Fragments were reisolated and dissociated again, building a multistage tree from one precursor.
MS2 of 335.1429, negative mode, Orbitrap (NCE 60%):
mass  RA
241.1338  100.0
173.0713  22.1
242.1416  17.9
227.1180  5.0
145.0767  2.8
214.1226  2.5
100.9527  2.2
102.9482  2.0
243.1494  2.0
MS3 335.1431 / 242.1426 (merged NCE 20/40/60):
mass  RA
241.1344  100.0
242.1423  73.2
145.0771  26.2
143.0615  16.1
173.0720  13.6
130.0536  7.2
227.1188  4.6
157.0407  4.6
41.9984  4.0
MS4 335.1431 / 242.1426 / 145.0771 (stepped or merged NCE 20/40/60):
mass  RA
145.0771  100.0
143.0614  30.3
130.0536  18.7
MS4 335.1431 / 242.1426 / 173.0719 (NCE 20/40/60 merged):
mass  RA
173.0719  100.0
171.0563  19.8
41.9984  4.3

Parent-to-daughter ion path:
C17H23N2O3S-, minus C2H5O2S gives C15H18N2O-, minus C6H9O gives C9H9N2-
C17H23N2O3S-, minus C2H5O2S gives C15H18N2O-, minus C5H9 gives C10H9N2O-
Ion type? [M-H]-
Determine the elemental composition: C17H24N2O3S
Predicted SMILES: CCS(=O)(=O)N1CCCc2ccc(NC(=O)C3CCCC3)cc21
Assigned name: N-[1-(ethanesulfonyl)-1,2,3,4-tetrahydroquinolin-7-yl]cyclopentanecarboxamide
